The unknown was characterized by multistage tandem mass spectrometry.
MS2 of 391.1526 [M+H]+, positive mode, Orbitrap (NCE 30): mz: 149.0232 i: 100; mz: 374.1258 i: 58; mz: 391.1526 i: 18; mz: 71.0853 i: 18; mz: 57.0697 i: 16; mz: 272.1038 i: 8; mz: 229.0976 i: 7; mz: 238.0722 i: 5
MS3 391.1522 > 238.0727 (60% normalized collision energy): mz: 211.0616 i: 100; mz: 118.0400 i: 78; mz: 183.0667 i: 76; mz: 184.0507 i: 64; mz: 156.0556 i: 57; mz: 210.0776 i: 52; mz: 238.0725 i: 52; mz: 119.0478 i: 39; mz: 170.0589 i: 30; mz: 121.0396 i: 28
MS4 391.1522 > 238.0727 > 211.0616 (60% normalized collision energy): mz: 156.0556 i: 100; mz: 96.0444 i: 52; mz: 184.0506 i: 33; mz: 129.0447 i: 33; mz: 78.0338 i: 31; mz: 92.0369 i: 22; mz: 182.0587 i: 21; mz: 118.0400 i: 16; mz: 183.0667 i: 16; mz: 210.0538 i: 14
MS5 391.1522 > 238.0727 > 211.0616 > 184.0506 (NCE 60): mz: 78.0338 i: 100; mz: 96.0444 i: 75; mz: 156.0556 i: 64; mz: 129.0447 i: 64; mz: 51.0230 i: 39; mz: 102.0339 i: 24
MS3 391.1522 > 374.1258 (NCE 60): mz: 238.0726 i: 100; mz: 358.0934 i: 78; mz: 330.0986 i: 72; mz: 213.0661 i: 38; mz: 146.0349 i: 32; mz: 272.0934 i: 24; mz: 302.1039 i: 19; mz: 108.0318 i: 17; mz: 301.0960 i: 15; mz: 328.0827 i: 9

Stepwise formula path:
C20H19N6O3+ -(C8H11NO2)-> C12H8N5O+ -(CHN)-> C11H7N4O+ -(CHN)-> C10H6N3O+
C20H19N6O3+ -(H3N)-> C20H16N5O3+
Formula	C20H18N6O3
Smiles	c1ccnc(Nc2nc(-c3ccc(OC)c(OC)c3)cc3nccn23)c1C(N)=O
Name	BAY 61-3606
